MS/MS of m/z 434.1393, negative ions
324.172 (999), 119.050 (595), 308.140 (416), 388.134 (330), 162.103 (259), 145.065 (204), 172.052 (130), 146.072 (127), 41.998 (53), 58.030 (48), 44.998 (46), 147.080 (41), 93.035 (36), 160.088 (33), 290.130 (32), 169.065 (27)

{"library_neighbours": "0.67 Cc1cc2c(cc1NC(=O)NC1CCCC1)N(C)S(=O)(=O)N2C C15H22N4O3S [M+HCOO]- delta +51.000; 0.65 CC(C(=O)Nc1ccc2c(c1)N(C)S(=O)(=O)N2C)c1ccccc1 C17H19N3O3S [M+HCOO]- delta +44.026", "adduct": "[M+HCOO]-", "neutral_mass": "389.1409", "formula": "C19H23N3O4S", "fragments": "324.172 C19H22N3O2-; 308.140 C18H18N3O2-; 119.050 C8H7O-", "smiles": "COc1ccc(CCC(=O)Nc2cc3c(cc2C)N(C)S(=O)(=O)N3C)cc1", "instrument": "Orbitrap ID-X, MSn scans merged into one pseudo-MS2", "collision_energy": "stepped or merged NCE 15/20/40/60"}
